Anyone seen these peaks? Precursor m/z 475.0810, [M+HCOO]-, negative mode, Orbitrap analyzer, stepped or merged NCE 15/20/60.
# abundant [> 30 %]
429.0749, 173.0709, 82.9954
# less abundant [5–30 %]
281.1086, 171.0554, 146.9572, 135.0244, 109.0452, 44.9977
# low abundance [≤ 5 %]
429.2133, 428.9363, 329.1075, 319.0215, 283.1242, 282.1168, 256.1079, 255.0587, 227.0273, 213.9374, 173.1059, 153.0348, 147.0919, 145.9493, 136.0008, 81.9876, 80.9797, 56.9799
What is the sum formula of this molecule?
C21H19FN2O3S2
Report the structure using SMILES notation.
O=C(Cc1ccc(F)cc1)Nc1ccc2c(c1)N(S(=O)(=O)c1cccs1)CCC2
